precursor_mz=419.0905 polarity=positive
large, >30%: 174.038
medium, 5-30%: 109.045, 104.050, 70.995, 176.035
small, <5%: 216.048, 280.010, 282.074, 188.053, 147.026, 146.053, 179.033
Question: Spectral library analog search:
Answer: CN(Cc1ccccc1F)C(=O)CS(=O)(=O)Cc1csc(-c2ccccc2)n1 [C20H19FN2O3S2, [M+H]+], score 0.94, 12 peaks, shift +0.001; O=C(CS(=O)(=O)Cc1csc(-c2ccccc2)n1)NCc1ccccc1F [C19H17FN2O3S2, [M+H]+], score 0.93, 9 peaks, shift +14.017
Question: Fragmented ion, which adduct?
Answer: [M+H]+
Question: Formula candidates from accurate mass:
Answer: C20H19FN2O3S2 (+2.7 ppm), C11H21Cl2FN8O2S (-8.9 ppm), C10H12F6N10S (-9.3 ppm); 277 CHNOPSFCl formulas within 10 ppm
Question: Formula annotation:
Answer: C20H19FN2O3S2
Question: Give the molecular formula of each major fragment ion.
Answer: 109.045 C7H6F+; 104.050 C7H6N+
Question: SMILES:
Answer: CN(Cc1cccc(F)c1)C(=O)CS(=O)(=O)Cc1csc(-c2ccccc2)n1
Question: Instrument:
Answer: Bruker timsTOF Pro 2
Question: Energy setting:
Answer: 40 eV
Question: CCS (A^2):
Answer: 186.5
